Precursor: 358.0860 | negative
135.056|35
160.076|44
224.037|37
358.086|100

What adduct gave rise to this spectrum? [M-H]-. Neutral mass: 359.0940. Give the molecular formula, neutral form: C17H17N3O4S. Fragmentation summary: 224.037 C10H10NO3S-, 160.076 C10H10NO-, 135.056 C7H7N2O-. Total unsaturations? 11. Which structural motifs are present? lactam, sulfonamide, benzene ring, pyridine. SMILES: O=C1CCCN1c1ccc(S(=O)(=O)Nc2cnc3c(c2)CCO3)cc1. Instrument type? Orbitrap ID-X. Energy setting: NCE 45.
